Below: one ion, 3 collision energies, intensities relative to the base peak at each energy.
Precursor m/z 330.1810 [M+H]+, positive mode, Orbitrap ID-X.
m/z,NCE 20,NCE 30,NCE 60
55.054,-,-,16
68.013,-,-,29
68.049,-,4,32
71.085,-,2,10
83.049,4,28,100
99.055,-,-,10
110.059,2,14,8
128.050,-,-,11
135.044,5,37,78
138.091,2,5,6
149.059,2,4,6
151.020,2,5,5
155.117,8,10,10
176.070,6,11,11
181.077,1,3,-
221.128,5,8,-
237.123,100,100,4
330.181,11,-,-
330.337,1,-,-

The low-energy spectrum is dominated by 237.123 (C12H17N2O3+), the high-energy spectrum by 83.049 (C5H7O+).
- Proposed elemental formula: C18H23N3O3
- Tentative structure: CC1(C)CC(=O)CC(=NNC(=O)CCC(=O)Nc2ccccc2)C1
